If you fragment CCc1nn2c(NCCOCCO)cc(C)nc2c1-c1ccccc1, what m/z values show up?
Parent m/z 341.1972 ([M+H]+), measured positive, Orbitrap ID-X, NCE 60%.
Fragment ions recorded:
45.034; 999,
83.060; 96,
171.093; 132,
198.104; 372,
208.088; 117,
212.121; 121,
224.108; 488,
224.121; 149,
237.115; 116,
249.115; 244,
250.123; 430,
251.132; 150,
253.147; 381,
279.163; 377,
341.200; 148
